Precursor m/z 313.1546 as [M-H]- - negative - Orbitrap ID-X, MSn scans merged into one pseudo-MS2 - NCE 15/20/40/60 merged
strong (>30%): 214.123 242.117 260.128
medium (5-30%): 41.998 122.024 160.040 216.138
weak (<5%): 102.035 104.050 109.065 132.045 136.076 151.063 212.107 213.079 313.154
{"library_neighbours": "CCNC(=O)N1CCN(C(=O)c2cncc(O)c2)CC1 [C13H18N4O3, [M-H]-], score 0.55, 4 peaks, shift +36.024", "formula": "C18H22N2O3", "name": "2-{[benzyl(2-cyanoethyl)amino]carbonyl}cyclohexanecarboxylic acid", "smiles": "N#CCCN(Cc1ccccc1)C(=O)C1CCCCC1C(=O)O"}
